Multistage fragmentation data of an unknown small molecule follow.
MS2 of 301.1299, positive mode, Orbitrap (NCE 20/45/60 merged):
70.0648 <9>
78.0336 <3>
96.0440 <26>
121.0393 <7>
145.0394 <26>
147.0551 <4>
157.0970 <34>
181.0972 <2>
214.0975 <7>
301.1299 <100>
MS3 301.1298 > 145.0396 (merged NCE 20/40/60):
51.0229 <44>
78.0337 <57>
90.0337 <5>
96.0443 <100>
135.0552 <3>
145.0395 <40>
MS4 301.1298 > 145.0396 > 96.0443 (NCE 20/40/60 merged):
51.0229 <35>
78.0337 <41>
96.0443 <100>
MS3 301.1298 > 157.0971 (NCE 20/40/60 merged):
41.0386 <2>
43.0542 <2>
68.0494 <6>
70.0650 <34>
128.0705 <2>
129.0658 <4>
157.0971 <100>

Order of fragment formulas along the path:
C15H17N4O3+ -(C7H12N2O2)-> C8H5N2O+
C15H17N4O3+ -(C8H4N2O)-> C7H13N2O2+
{"adduct": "[M+H]+", "formula": "C15H16N4O3", "smiles": "O=C1OCCN1C1CCN(c2cc(=O)n3ccccc3n2)C1"}
